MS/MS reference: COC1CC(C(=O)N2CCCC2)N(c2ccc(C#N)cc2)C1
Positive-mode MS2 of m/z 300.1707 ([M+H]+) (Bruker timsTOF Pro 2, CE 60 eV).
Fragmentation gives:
169.076 (100) "C11H9N2+"
115.055 (34)
142.065 (32) "C10H8N+"
168.068 (24) "C11H8N2+"
129.045 (13) "C8H5N2+"
152.050 (10) "C11H6N+"
116.052 (10)
140.050 (8) "C10H6N+"
102.034 (7) "C7H4N+"
130.042 (2)
